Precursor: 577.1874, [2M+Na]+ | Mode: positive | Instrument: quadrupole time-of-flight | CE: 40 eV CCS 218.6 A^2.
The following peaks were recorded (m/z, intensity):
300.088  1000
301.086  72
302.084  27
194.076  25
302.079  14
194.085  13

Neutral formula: C11H19NO5S. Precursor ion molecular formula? C22H38N2NaO10S2+. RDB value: 3. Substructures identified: carboxylic acid, amide, sulfone, piperidine. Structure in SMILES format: CC(C)S(=O)(=O)CC(=O)N1CCCC(C(=O)O)C1. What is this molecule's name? 1-[2-(propane-2-sulfonyl)acetyl]piperidine-3-carboxylic acid.
